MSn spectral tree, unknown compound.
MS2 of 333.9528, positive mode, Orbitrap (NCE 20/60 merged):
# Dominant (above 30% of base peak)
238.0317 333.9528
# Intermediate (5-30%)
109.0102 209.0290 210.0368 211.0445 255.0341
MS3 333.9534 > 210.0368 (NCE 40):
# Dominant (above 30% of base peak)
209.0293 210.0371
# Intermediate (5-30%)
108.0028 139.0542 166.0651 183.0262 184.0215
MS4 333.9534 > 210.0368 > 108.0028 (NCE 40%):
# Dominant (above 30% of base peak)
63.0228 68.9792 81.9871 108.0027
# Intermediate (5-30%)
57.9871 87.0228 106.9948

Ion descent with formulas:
C14H9BrNO2S+ -(CHBrO2)-> C13H8NS+
ADDUCT: [M+H]+
FORMULA: C14H8BrNO2S
SMILES: O=C(O)c1ccc2nc(-c3ccccc3Br)sc2c1
